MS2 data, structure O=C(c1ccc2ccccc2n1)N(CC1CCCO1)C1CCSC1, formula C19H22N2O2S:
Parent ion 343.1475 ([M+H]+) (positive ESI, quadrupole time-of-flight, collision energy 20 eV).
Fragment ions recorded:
large, > 30 %: m/z 257.1290 [C15H17N2O2+] 343.1486 [C19H23N2O2S+]
medium, 5–30 %: m/z 87.0273 [C4H7S+] 128.0505 [C9H6N+] 239.1192 [C15H15N2O+]
small, ≤ 5 %: m/z 156.0452 [C10H6NO+] 170.1008 [C9H16NS+] 173.0716 [C10H9N2O+] 259.0911 [C14H15N2OS+]
